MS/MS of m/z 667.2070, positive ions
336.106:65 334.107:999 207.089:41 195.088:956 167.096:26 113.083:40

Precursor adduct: [2M+H]+. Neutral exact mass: 333.0993. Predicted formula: C15H16ClN5O2. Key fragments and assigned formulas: 334.107 C15H17ClN5O2+, 195.088 C8H11N4O2+, 113.083 C4H9N4+. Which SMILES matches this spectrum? Cc1c(NC(=O)C2CC(=O)N(c3ccc(Cl)cc3)C2)nnn1C. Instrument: Bruker timsTOF Pro 2. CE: 40 eV. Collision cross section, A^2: 235.3.
